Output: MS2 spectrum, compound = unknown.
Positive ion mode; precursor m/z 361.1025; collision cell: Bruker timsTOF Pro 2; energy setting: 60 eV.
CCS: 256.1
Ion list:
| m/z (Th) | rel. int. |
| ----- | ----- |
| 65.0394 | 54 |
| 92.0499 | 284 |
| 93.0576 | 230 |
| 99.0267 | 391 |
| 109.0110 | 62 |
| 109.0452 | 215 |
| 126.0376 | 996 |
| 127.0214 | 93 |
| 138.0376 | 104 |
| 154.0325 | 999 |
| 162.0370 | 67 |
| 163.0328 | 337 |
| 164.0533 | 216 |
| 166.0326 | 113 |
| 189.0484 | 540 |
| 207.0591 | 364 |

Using [M+H]+, the arithmetic 361.1025 - 1.0073 gives 360.0952 Da for M.
Taking C18H17FN2O3S from the 124 candidates at 10 ppm (+2.3 ppm error, RDBE 11).
Which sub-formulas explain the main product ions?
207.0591 C10H11N2OS+, loss of C8H7FO2
189.0484 C10H9N2S+, loss of C8H9FO3
163.0328 C8H7N2S+, loss of C10H11FO3
109.0452 C7H6F+, loss of C11H12N2O3S; fluorobenzyl
Bond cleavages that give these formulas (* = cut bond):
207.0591 *C(C)c1nc2sc(C)c(C)c2c(=O)[nH]1
109.0452 *Cc1ccc(F)cc1
Conclusion: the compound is Cc1sc2nc(C(C)OC(=O)Cc3ccc(F)cc3)[nH]c(=O)c2c1C, formula C18H17FN2O3S.
